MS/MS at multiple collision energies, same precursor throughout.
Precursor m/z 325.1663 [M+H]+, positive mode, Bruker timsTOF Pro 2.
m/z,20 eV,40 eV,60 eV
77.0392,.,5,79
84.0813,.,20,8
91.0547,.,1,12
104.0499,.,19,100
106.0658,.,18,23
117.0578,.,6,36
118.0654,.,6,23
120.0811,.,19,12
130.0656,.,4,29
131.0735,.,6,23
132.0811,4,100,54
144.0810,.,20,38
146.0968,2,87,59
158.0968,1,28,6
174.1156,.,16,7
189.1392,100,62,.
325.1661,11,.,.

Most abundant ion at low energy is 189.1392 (C12H17N2+); at high energy it is 104.0499 (C7H6N+).
1. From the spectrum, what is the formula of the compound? C18H20N4O2
2. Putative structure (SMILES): c1ccc(N2CCCN(Cc3nc(-c4ccoc4)no3)CC2)cc1
